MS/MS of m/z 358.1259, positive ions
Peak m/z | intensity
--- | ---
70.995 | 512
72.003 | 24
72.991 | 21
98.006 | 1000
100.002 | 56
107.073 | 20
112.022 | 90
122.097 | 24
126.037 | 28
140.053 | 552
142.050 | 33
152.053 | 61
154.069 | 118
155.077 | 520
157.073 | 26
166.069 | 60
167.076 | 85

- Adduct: [M+H]+
- Candidate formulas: C11H20FN3O9 (+0.7 ppm), C15H23N3O3S2 (+1.5 ppm), C10H21F2N7OS2 (-8.6 ppm), C11H19N9OS2 (+9.0 ppm); 79 CHNOPSFCl formulas within 10 ppm
- Predicted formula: C15H23N3O3S2
- Give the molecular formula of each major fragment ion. 155.077 C8H13NS+; 154.069 C8H12NS+; 152.053 C8H10NS+; 140.053 C7H10NS+; 98.006 C4H4NS+
- Structure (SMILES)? CC(C)c1noc(C(C)S(=O)(=O)Cc2csc(C(C)(C)C)n2)n1
- MS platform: Bruker timsTOF Pro 2
- Which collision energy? 60 eV
- CCS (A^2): 178.5
